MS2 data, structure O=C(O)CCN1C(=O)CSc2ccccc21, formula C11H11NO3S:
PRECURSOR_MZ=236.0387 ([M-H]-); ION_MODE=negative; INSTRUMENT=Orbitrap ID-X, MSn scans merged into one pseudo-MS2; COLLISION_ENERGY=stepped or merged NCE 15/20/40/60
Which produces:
[41.9983:44] CNO-; [57.9755:11] CNS-; [118.0297:7] C7H4NO-; [131.0375:3] C8H5NO-; [134.0067:18] C7H4NS-; [136.0223:36] C7H6NS-; [164.0169:100] C8H6NOS-; [236.0377:5] C11H10NO3S-
